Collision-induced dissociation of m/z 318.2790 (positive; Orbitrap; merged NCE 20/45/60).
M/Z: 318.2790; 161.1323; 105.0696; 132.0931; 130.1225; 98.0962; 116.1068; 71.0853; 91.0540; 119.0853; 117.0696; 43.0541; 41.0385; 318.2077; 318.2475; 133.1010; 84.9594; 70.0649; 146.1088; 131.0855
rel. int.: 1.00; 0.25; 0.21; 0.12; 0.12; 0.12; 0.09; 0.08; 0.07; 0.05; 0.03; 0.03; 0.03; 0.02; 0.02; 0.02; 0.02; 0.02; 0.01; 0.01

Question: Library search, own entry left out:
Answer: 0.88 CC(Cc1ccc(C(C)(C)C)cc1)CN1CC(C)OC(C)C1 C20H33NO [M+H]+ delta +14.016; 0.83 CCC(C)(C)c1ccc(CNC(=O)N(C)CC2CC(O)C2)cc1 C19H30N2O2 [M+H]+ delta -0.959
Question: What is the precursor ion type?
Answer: [M+H]+
Question: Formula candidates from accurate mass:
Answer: C21H35NO (-0.4 ppm), C18H36FNO2 (-4.0 ppm), C14H32FN7 (+4.4 ppm)
Question: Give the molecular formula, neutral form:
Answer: C21H35NO
Question: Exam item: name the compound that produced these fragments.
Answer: Amorolfine
Question: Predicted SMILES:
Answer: CCC(C)(C)c1ccc(CC(C)CN2CC(C)OC(C)C2)cc1
